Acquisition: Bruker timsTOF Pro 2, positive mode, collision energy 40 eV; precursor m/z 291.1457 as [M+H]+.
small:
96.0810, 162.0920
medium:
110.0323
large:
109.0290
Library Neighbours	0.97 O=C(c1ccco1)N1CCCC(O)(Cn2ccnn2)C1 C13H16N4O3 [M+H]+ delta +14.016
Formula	C14H18N4O3
Rdbe	8
Groups	amide, alcohol, piperidine, furan
Smiles	N1(C(=O)c2ccc(C)o2)CCCC(O)(Cn2ccnn2)C1
